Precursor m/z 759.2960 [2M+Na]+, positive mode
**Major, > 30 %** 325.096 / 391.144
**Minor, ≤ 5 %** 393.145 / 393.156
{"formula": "C21H21FN2O3", "fragments": "325.096 C16H15FN2NaO3+", "smiles": "O=C(CN1C(=O)C2C3C=CC(C3)C2C1=O)NCC1(c2cccc(F)c2)CC1", "name": "2-{3,5-dioxo-4-azatricyclo[5.2.1.0,2,6]dec-8-en-4-yl}-N-{[1-(3-fluorophenyl)cyclopropyl]methyl}acetamide", "instrument": "Bruker timsTOF Pro 2", "collision_energy": "stepped 20/40/60 eV", "ccs": "267.8"}
